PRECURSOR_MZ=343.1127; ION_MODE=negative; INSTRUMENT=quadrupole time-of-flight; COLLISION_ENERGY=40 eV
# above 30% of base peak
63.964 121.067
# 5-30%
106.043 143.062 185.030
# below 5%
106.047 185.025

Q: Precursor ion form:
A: [M-H]-
Q: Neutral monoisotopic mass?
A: 344.1195
Q: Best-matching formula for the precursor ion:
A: C18H19N2O3S-
Q: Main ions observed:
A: 143.062 C9H7N2-; 121.067 C8H9O-; 106.043 C7H6O-; 63.964 O2S-
Q: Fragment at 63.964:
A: O2S-
Q: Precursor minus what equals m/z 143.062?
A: C9H12O3S
Q: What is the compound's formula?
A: C18H20N2O3S
Q: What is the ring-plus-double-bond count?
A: 10
Q: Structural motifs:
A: methoxy; aniline nitrogen; sulfonamide; benzene ring; indole
Q: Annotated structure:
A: CCN(c1ccc2[nH]ccc2c1)S(=O)(=O)Cc1cccc(OC)c1
